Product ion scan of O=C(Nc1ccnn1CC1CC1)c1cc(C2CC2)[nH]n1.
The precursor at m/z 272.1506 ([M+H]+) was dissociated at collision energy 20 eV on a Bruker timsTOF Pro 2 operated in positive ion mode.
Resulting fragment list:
135.0558,100|138.1030,19|164.0821,4|200.0935,48|218.1041,90|230.1040,13|254.1403,7|272.1510,73
